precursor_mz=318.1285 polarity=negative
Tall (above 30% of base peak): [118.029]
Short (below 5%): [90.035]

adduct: [M-H]-
formula: C16H21N3O2S
groups: phenol, alcohol, benzene ring
smiles: CC1(C)CC(O)CCN(c2nnc(-c3ccc(O)cc3)s2)C1
instrument: Bruker timsTOF Pro 2
collision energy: 40 eV
ccs: 185.6
